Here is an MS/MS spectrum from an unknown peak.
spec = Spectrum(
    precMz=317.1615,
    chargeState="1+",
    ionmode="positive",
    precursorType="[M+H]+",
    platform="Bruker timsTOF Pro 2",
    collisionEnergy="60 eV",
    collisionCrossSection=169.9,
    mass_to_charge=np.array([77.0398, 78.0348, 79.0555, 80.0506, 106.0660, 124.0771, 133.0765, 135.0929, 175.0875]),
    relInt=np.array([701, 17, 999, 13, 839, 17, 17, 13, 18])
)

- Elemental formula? C16H20N4O3
- SMILES: CCc1cccc(C(=O)N2CC(C)OC(c3nnc(C)o3)C2)n1
